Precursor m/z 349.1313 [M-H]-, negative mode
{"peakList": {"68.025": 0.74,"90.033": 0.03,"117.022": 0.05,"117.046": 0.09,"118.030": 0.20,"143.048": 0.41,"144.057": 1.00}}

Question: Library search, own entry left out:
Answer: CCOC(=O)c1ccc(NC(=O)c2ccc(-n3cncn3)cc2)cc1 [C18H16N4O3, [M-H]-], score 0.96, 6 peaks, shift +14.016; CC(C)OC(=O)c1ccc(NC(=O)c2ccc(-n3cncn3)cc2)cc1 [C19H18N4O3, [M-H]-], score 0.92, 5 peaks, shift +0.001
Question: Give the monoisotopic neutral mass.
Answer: 350.1379
Question: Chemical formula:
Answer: C19H18N4O3
Question: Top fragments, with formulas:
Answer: 144.057 C8H6N3-, 143.048 C10H7O-, 118.030 C7H4NO-, 90.033 C6H4N-, 68.025 C2H2N3-
Question: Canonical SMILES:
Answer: n1cncn1-c1ccc(C(=O)Nc2ccc(C(=O)OCCC)cc2)cc1
Question: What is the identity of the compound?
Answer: propyl 4-[4-(1H-1,2,4-triazol-1-yl)benzamido]benzoate
Question: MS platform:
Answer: Bruker timsTOF Pro 2
Question: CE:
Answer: 60 eV
Question: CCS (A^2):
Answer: 194.7
